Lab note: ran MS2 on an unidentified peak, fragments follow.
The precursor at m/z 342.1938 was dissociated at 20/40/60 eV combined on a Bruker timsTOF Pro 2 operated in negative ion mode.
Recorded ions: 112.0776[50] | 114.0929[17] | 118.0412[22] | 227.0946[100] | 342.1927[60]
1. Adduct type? [M-H]-
2. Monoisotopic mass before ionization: 343.2008
3. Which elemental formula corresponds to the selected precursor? C18H24N5O2-
4. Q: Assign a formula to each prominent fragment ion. 227.0946 C12H11N4O-, 118.0412 C6H4N3-, 112.0776 C6H10NO-
5. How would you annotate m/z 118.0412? C6H4N3-
6. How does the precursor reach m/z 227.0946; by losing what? C6H13NO
7. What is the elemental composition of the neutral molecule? C18H25N5O2
8. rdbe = 9
9. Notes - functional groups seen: alcohol, nitrile, urea, pyridine, piperidine, pyrrolidine
10. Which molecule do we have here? N-[1-(5-cyanopyridin-2-yl)piperidin-4-yl]-3-(1-hydroxyethyl)pyrrolidine-1-carboxamide
11. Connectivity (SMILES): CC(O)C1CCN(C(=O)NC2CCN(c3ccc(C#N)cn3)CC2)C1
